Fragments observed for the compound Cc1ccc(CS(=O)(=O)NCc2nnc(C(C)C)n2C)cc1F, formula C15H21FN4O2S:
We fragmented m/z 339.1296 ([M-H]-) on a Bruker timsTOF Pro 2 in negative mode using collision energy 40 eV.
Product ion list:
1) 63.9632(100) [O2S-]
2) 123.0614(36) [C8H8F-]
3) 135.0674(18) [C6H7N4-]
